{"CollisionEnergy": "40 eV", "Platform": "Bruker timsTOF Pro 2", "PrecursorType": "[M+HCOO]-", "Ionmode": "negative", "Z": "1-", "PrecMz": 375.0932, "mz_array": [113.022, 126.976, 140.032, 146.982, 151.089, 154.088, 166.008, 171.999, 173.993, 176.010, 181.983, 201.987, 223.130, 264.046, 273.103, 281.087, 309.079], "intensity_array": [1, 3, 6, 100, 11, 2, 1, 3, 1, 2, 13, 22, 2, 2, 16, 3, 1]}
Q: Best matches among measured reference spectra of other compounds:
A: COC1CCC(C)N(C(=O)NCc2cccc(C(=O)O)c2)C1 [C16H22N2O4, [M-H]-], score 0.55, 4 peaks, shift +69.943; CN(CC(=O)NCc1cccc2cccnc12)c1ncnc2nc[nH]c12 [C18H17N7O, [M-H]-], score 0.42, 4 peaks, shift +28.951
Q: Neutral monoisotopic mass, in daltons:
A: 330.0947
Q: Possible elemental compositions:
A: C15H17ClF2N2O2 (+1.0 ppm), C18H19ClN2S (-2.3 ppm), C15H20ClFN2OS (-5.7 ppm), C8H16F2N6O4S (+8.5 ppm); 74 CHNOPSFCl formulas within 10 ppm
Q: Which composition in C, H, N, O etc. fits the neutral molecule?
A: C15H17ClF2N2O2
Q: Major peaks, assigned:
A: 273.103 C15H14FN2O2-; 146.982 C6H2ClF2-; 140.032 C7H4F2N-
Q: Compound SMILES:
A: O=C(NCc1cc(F)c(Cl)cc1F)NC1CC12CCOCC2
